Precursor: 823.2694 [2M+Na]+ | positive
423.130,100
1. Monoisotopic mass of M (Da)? 400.1399
2. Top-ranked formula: C22H19F3N2O2
3. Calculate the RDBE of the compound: 13
4. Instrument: Bruker timsTOF Pro 2
5. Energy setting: 40 eV
6. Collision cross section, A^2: 269.1
